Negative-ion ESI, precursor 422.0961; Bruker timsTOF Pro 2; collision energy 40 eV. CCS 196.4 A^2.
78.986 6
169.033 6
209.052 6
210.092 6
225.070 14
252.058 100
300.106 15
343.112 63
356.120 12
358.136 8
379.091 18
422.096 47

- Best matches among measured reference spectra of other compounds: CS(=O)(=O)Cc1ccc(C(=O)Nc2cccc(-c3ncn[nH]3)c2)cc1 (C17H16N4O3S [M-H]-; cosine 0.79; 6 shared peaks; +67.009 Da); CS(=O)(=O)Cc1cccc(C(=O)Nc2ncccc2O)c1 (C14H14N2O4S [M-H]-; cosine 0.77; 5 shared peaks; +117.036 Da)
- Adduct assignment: [M-H]-
- What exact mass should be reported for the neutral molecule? 423.1053
- Give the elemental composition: C22H18FN3O3S
- What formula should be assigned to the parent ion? C22H17FN3O3S-
- What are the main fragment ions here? 252.058 C14H7FN3O-, 209.052 C13H6FN2-, 169.033 C8H9O2S-, 78.986 CH3O2S-
- How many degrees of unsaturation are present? 15
- What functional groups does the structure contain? amide, sulfone, benzene ring, imidazole, aryl fluoride
- What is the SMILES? Cc1ccc(S(C)(=O)=O)cc1C(=O)Nc1ccc(-c2nc3c(F)cccc3[nH]2)cc1
- Substance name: N-[4-(4-fluoro-1H-1,3-benzodiazol-2-yl)phenyl]-5-methanesulfonyl-2-methylbenzamide
